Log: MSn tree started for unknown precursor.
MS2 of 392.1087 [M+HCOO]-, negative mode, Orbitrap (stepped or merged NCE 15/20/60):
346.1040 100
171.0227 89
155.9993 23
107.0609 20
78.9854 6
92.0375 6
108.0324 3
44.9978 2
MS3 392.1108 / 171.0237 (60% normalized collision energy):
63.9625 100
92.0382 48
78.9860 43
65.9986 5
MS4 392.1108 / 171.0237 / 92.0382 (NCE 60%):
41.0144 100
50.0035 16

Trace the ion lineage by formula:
C15H20F2N3O5S-, minus C9H13F2NO3 gives C6H7N2O2S-, minus CH3O2S gives C5H4N2-
- Best-fit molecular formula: C14H19F2N3O3S
- Assigned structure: CS(=O)(=O)c1ccnc(NC(=O)NCCC2CCC(F)(F)C2)c1
